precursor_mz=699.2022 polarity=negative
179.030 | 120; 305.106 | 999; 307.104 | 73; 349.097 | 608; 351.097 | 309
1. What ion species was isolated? [2M-H]-
2. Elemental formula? C17H19ClN2O4
3. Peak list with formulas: 349.097 C17H18ClN2O4-; 305.106 C16H18ClN2O2-
4. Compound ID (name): 2-(4-chlorophenyl)-3-[(3,5-dimethyl-1,2-oxazol-4-yl)(methyl)carbamoyl]-2-methylpropanoic acid
5. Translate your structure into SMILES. Cc1noc(C)c1N(C)C(=O)CC(C)(C(=O)O)c1ccc(Cl)cc1
6. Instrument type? Bruker timsTOF Pro 2
7. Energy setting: 20 eV
8. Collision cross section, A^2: 264.7
